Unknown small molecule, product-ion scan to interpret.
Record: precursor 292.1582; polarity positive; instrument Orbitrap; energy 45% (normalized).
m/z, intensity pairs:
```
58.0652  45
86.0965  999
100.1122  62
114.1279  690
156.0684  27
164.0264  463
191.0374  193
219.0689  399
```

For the [M+H]+ case the neutral comes to 292.1582 - 1.0073 = 291.1509 Da.
5 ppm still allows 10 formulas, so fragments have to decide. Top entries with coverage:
C11H19F2N5O2 +0.8 ppm, 84%
C13H25NO4S +1.7 ppm, 83%
C16H22ClN3 +2.4 ppm, 100%
Fragments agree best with C16H22ClN3, which has 7 rings plus double bonds and a +2.4 ppm error.
Fragment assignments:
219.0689 C12H12ClN2+, loss of diethylamine (C4H11N)
191.0374 C10H8ClN2+, loss of C6H15N
164.0264 C9H7ClN+, loss of C7H16N2
114.1279 C7H16N+, loss of C9H7ClN2
86.0965 C5H12N+, loss of C11H11ClN2
Observed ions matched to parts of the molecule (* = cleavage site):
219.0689 *CCCNc1ccnc2cc(Cl)ccc12
191.0374 *CNc1ccnc2cc(Cl)ccc12
164.0264 *c1ccnc2cc(Cl)ccc12
114.1279 *CCCN(CC)CC
We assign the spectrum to AQ-13 free base, formula C16H22ClN3, SMILES CCN(CC)CCCNc1ccnc2cc(Cl)ccc12.
